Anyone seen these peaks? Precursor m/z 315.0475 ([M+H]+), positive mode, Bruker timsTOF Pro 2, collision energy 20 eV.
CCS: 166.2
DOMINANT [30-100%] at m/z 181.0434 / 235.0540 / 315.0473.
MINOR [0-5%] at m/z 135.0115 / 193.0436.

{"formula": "C12H14N2O4S2", "groups": "amide; sulfone; methoxy; benzene ring; thiazole", "name": "3-methanesulfonyl-N-(6-methoxy-1,3-benzothiazol-2-yl)propanamide", "smiles": "COc1ccc2nc(NC(=O)CCS(C)(=O)=O)sc2c1"}
